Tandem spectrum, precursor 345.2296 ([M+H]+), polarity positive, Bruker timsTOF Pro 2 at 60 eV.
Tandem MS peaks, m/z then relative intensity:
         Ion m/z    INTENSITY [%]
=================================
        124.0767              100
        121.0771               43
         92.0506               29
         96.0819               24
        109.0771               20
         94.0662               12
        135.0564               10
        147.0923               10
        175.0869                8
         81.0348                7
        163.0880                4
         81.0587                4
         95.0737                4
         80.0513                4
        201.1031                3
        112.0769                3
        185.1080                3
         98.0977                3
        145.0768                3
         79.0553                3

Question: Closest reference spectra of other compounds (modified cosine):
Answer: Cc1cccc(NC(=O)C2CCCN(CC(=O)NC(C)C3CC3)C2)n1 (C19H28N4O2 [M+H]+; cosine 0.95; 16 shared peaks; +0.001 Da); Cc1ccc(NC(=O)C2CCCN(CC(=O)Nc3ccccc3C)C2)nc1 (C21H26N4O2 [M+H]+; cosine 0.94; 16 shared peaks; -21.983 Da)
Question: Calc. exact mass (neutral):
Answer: 344.2212
Question: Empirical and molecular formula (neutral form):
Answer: C19H28N4O2
Question: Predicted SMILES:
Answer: Cc1cccc(NC(=O)C2CCCN(CC(=O)NC3CCCC3)C2)n1
Question: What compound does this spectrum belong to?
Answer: 1-[(cyclopentylcarbamoyl)methyl]-N-(6-methylpyridin-2-yl)piperidine-3-carboxamide
